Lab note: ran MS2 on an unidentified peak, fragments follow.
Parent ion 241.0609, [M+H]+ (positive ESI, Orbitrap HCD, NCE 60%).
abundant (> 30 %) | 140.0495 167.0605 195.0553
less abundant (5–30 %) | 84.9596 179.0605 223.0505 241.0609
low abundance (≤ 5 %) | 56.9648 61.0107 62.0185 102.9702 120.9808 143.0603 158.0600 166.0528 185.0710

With [M+H]+ as the ion type, we get M = 241.0609 - 1.0073 = 240.0536.
At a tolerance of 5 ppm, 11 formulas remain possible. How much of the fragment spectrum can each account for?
C13H8N2O3 +0.5 ppm, 87%
C5H10ClFN6O2 -0.6 ppm, 39%
C7H9N6O2P +4.8 ppm, 45%
m/z 223.0505 -> C13H7N2O2+ (from C13H8N2O3); no match within C7H9N6O2P.
C13H8N2O3 is favoured by the fragmentation data (+0.5 ppm; RDBE 11).
Main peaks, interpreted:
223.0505 C13H7N2O2+, loss of water (H2O)
195.0553 C12H7N2O+, loss of formic acid (or H2O + CO) (CH2O2)
179.0605 C12H7N2+, loss of CH2O3
167.0605 C11H7N2+, loss of C2H2O3
Fragmentation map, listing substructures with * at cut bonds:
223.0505 *C(=O)c1c[nH]c2c(ccc3cccnc32)c1=O
195.0553 *c1c[nH]c2c(ccc3cccnc32)c1=O
Verdict: 1,4-DPCA, formula C13H8N2O3, SMILES O=C(O)c1c[nH]c2c(ccc3cccnc32)c1=O.
